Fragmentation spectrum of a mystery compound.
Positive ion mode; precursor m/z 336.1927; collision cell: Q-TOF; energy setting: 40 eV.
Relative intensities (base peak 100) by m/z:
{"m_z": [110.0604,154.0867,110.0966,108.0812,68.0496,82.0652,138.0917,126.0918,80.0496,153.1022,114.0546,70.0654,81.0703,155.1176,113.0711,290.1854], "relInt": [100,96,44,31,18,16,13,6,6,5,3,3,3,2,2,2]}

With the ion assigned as [M+H]+, the free molecule has mass 336.1927 - 1.0073 = 335.1854.
27 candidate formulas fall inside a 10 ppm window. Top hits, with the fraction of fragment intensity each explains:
C14H26FN3O5 -0.7 ppm, 100%
C10H25N9O2S +0.7 ppm, 100%
C17H25N3O4 +2.7 ppm, 100%
C12H26ClN7O2 +5.3 ppm, 100%
C11H26N7O3P +5.8 ppm, 100%
Equal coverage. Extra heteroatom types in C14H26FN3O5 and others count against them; C17H25N3O4 stands (+2.7 ppm, RDBE 7).
So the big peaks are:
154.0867 C8H12NO2+, loss of C9H14N2O2
138.0917 C8H12NO+, loss of C9H14N2O3
110.0966 C7H12N+, loss of C10H14N2O4
110.0604 C6H8NO+, loss of C11H18N2O3
108.0812 C7H10N+, loss of C10H16N2O4
82.0652 C5H8N+, loss of C12H18N2O4
68.0496 C4H6N+, loss of C13H20N2O4
Candidate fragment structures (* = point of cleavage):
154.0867 *C1CCC(C(=O)O)N1C1CC1
138.0917 *Cc1c(CC)noc1CC
110.0966 *C1CCC(*)N1C1CC1
108.0812 *C1CCC(*)N1C1CC1
Spectrum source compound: CCc1noc(CC)c1CNC(=O)C1CCC(C(=O)O)N1C1CC1, C17H25N3O4.
